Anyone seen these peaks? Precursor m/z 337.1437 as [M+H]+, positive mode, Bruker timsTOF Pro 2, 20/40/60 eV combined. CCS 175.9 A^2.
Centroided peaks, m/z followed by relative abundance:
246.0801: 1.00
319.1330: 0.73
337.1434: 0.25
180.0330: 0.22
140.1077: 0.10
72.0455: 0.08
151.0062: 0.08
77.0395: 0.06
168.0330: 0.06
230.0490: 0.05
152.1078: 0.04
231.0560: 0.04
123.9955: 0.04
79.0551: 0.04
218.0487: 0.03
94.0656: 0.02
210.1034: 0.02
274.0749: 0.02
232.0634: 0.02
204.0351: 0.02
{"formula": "C16H21ClN4O2", "smiles": "OC1(CC(=O)N(C)C)CCCN(c2nc(C)c(C#N)cc2Cl)C1", "name": "2-[1-(3-chloro-5-cyano-6-methylpyridin-2-yl)-3-hydroxypiperidin-3-yl]-N,N-dimethylacetamide"}
